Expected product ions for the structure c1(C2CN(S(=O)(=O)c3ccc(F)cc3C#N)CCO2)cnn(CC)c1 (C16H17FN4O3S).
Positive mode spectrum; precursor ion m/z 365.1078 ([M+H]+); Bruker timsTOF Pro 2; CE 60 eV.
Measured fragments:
{"peak_list": {"80.0504": 11, "81.0450": 19, "84.0446": 12, "93.0454": 16, "95.0607": 39, "97.0400": 43, "97.0762": 31, "100.0188": 13, "107.0609": 17, "109.0763": 14, "120.0247": 25, "120.0562": 17, "121.0639": 15, "121.0768": 20, "122.0716": 33, "123.0924": 43, "125.0715": 100, "136.0198": 12, "148.0315": 19, "150.1031": 46}}
